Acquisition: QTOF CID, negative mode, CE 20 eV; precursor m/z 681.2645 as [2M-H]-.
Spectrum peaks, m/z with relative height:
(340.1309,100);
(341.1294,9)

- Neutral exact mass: 341.1376
- Molecular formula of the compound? C18H19N3O4
- Which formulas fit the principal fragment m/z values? 340.1309 C18H18N3O4-
